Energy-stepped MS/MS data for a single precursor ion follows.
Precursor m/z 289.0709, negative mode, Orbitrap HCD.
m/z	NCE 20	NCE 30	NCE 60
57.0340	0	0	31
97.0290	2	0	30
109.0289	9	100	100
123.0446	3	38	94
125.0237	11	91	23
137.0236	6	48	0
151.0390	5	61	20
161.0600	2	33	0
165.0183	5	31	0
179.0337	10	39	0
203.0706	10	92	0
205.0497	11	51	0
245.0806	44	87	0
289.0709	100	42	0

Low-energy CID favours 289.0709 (C15H13O6-), whereas high-energy CID favours 109.0289 (C6H5O2-).
What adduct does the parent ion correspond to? [M-H]-. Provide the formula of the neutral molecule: C15H14O6. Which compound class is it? Flavonoids / Flavans. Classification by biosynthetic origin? Shikimates and Phenylpropanoids > Flavonoids > Flavan-3-ols. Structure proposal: c12cc(O)cc(O)c1CC(O)C(c1ccc(O)c(O)c1)O2.
